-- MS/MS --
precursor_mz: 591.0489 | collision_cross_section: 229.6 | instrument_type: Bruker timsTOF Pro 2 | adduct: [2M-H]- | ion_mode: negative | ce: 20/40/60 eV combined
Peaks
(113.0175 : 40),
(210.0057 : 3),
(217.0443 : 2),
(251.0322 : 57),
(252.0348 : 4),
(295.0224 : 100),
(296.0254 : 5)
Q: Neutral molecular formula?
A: C12H12N2O3S2
Q: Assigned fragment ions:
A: 251.0322 C11H11N2OS2-; 113.0175 C4H5N2S-
Q: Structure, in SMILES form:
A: CC(C(=O)NCc1nc(C(=O)O)cs1)c1cccs1
